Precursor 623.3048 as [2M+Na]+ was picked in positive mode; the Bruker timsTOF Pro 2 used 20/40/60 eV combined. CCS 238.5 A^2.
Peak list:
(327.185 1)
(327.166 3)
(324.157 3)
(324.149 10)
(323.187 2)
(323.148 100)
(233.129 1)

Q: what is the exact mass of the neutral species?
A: 300.1586
Q: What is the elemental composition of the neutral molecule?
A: C16H20N4O2
Q: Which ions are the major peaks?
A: 323.148 C16H20N4NaO2+
Q: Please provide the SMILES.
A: CC1CCCN(C(=O)CCc2nc(-c3ccncc3)no2)C1
